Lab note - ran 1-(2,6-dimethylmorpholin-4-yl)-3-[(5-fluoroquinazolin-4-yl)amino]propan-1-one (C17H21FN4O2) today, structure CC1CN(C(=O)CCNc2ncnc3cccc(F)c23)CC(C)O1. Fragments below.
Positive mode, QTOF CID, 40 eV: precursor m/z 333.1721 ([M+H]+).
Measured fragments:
- 84.044: 10 (C4H6NO+)
- 98.097: 3 (C6H12N+)
- 116.107: 3 (C6H14NO+)
- 142.087: 9 (C7H12NO2+)
- 164.062: 7 (C8H7FN3+)
- 170.118: 37 (C9H16NO2+)
- 176.062: 100 (C9H7FN3+)
- 218.072: 4 (C11H9FN3O+)
- 333.172: 4 (C17H22FN4O2+)
CCS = 182.6
